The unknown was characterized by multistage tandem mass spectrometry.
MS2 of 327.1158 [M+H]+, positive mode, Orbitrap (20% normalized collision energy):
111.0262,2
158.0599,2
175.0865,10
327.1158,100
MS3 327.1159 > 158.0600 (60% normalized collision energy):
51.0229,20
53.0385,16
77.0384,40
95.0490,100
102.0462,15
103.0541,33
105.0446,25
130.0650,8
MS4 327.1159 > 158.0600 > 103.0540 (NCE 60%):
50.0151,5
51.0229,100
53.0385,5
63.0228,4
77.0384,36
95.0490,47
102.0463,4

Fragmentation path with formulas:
C18H19N2O2S+ -(C8H11NOS)-> C10H8NO+ -(C2HNO)-> C8H7+
Molecular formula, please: C18H18N2O2S
Translate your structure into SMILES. Cc1ccsc1CCC(=O)NCc1cncc(-c2ccoc2)c1
